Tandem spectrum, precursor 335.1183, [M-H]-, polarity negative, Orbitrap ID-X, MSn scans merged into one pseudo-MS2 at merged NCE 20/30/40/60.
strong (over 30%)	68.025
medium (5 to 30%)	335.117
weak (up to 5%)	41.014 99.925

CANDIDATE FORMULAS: C15H20N4O3S (-0.1 ppm), C15H17F5N2O (-1.6 ppm), C12H24ClF3N2OS (+1.7 ppm), C12H18F2N4O5 (+3.1 ppm); 30 CHNOPSFCl formulas within 5 ppm
FORMULA: C15H20N4O3S
GROUPS: ketone, sulfonamide, benzene ring
SMILES: C(Cn1nccn1)(NS(=O)(=O)c1ccc(C(C)=O)cc1)C(C)C
